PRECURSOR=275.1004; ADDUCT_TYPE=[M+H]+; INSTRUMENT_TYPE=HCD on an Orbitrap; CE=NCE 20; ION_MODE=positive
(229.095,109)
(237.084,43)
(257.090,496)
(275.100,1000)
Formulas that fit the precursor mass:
C8H19ClN2O6 (-0.1 ppm), C12H13F3N2O2 (+0.8 ppm), C15H15FN2S (-3.2 ppm), C15H12F2N2O (+4.9 ppm); 15 CHNOPSFCl formulas within 5 ppm
Elemental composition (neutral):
C12H13F3N2O2
What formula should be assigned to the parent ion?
C12H14F3N2O2+
Main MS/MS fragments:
257.090 C12H12F3N2O+, 237.084 C12H11F2N2O+, 229.095 C11H12F3N2+
How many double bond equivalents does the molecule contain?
6
Which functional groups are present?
carboxylic acid; pyridine; piperidine; trifluoromethyl
2D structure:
O=C(O)C1CCCN(c2ncccc2C(F)(F)F)C1
